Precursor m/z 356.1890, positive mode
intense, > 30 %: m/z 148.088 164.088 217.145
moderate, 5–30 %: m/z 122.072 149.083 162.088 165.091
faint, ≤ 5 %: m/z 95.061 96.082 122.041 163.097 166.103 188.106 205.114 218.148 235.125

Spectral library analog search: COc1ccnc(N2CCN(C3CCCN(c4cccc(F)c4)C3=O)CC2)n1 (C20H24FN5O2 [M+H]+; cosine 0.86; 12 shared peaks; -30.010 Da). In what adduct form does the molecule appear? [M+H]+. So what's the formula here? C19H22FN5O. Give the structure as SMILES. O=C1C(N2CCN(c3cnccn3)CC2)CCCN1c1ccccc1F. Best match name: 1-(2-fluorophenyl)-3-[4-(pyrazin-2-yl)piperazin-1-yl]piperidin-2-one. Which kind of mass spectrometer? Bruker timsTOF Pro 2. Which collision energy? 40 eV. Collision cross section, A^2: 187.2.
